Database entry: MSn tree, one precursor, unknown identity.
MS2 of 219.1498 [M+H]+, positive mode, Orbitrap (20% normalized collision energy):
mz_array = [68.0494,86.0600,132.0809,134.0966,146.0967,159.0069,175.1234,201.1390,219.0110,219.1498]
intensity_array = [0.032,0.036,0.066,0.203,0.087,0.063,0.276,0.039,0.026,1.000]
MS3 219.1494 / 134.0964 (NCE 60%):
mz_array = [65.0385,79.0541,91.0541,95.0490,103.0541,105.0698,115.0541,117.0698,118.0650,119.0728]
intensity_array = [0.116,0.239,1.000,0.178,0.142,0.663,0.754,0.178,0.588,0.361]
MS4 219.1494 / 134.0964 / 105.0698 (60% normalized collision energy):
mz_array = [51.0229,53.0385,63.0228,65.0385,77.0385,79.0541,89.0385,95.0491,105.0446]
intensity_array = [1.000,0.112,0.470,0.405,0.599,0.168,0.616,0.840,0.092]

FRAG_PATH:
C13H19N2O+, minus C4H7NO gives C9H12N+, minus CH3N gives C8H9+
{"formula": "C13H18N2O", "smiles": "C1CN(C2CNCC2O)Cc2ccccc21", "name": "(3~{R},4~{R})-4-(3,4-dihydro-1~{H}-isoquinolin-2-yl)pyrrolidin-3-ol"}
